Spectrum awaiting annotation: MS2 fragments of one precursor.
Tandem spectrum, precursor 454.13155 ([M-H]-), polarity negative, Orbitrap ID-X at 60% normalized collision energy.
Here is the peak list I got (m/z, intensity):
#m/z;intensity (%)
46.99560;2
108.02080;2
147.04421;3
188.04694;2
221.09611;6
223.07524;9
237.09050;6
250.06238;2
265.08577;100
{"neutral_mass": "455.1403", "precursor_ion": "C24H24NO6S-", "fragments": "265.08577 C17H13O3-; 223.07524 C15H11O2-; 221.09611 C16H13O-", "formula": "C24H25NO6S", "rdbe": "13", "class": "Organic acids and derivatives > Carboxylic acids and derivatives > Amino acids, peptides, and analogues", "groups": "carboxylic acid; amide; thioether; benzene ring", "name": "EiM07-17099", "smiles": "CSCCC(NC(=O)COc1ccc2c(C)c(Cc3ccccc3)c(=O)oc2c1)C(=O)O"}
